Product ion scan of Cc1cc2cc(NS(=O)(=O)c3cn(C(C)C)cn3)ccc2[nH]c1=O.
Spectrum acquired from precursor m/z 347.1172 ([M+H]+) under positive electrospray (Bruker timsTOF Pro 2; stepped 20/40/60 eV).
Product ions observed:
mz=129.0573 int=2 = C9H7N+
mz=145.0766 int=15 = C9H9N2+
mz=147.0683 int=6
mz=155.0611 int=2 = C10H7N2+
mz=156.0683 int=3
mz=173.0713 int=7 = C10H9N2O+
mz=174.0795 int=100 = C10H10N2O+
mz=347.1175 int=18 = C16H19N4O3S+
CCS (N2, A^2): 187.9
